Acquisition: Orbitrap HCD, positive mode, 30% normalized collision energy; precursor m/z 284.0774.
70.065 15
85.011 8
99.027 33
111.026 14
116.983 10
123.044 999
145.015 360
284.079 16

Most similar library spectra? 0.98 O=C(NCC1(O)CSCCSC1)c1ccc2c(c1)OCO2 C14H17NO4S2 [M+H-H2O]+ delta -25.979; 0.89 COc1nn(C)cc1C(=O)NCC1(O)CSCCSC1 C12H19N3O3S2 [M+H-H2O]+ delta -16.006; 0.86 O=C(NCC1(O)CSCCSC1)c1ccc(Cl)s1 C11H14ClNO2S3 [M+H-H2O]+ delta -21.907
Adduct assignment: [M+H-H2O]+
Neutral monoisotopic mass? 301.0806
Which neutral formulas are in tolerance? C13H19NO3S2 (+0.2 ppm), C9H15F3N3O3P (+1.2 ppm), C13H17ClFN3S (-2.9 ppm); 21 CHNOPSFCl formulas within 5 ppm
So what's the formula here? C13H19NO3S2
Major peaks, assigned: 145.015 C6H9S2+, 123.044 C7H7O2+, 99.027 C5H7S+
Canonical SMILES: Cc1cc(C(=O)NCC2(O)CSCCSC2)c(C)o1
What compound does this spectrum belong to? N-[(6-Hydroxy-1,4-dithiepan-6-yl)methyl]-2,5-dimethylfuran-3-carboxamide
